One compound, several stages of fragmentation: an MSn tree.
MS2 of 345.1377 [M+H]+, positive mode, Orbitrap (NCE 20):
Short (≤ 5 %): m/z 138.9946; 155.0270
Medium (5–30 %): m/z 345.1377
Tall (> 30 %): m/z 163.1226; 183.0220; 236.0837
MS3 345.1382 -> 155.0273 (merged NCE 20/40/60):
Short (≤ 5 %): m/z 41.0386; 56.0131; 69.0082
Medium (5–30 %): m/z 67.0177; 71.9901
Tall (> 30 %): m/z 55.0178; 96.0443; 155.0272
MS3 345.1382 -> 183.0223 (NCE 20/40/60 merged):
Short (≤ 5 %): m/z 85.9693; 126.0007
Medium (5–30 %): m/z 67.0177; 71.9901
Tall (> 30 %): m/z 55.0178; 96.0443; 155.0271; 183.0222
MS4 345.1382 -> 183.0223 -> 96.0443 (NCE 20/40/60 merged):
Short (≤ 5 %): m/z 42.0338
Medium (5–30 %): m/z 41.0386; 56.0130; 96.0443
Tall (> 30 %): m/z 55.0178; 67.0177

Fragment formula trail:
C17H21N4O2S+ -(C11H14N2O)-> C6H7N2OS+
C17H21N4O2S+ -(C10H14N2)-> C7H7N2O2S+ -(C2HNOS)-> C5H6NO+
- Determine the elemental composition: C17H20N4O2S
- Structure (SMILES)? Cc1cc(=O)nc(SCC(=O)N2CCN(c3ccccc3)CC2)[nH]1
